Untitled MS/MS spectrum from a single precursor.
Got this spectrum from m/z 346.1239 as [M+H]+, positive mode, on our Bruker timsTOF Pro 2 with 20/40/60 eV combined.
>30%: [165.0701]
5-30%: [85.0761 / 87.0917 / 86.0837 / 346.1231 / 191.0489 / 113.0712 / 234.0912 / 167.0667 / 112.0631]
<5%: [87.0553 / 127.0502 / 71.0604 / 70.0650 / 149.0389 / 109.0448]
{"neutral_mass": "345.1159", "precursor_ion": "C14H21FN3O4S+", "formula": "C14H20FN3O4S", "groups": "sulfonamide, urea, benzene ring, piperazine, aryl fluoride", "smiles": "CS(=O)(=O)N1CCN(C(=O)NCCOc2ccc(F)cc2)CC1"}
